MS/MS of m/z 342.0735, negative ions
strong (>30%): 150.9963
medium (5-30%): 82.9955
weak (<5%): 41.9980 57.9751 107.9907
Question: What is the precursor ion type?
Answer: [M-H]-
Question: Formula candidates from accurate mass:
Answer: C17H17N3OS2 (-1.5 ppm), C9H19ClFN7S2 (-2.4 ppm), C11H14ClN7O4 (+3.5 ppm), C19H12F3NO2 (-3.6 ppm); 46 CHNOPSFCl formulas within 5 ppm
Question: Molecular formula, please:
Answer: C17H17N3OS2
Question: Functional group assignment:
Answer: amide, benzene ring, thiophene
Question: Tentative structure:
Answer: CC(C)(C)c1ccc(-c2nnc(NC(=O)c3cccs3)s2)cc1
Question: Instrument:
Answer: Orbitrap ID-X
Question: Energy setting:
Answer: 60% (normalized)
